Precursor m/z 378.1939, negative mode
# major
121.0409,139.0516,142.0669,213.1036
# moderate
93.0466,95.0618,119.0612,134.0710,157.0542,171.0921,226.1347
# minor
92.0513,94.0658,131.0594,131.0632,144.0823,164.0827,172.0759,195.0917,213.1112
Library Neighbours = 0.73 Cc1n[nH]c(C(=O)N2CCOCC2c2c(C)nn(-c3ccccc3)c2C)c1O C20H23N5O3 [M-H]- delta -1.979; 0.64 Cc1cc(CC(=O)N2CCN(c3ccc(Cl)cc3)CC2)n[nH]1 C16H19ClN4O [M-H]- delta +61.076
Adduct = [M-H]-
Neutral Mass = 379.2008
Candidate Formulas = C21H25N5O2 (+0.9 ppm), C14H30FN7S2 (+6.2 ppm), C17H31ClFN3O3 (-6.9 ppm), C18H35ClNO3P (-8.3 ppm), C19H35Cl2NO2 (-8.7 ppm); 43 CHNOPSFCl formulas within 10 ppm
Formula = C21H25N5O2
Precursor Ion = C21H24N5O2-
Fragments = 213.1036 C13H13N2O-, 142.0669 C10H8N-, 121.0409 C6H5N2O-
Groups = amide, benzene ring, morpholine, imidazole, pyrazole
Smiles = Cc1nn(-c2ccccc2)c(C)c1C1COCCN1C(=O)CCc1ncc[nH]1
Instrument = Bruker timsTOF Pro 2
Collision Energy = 40 eV
Ccs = 189.7
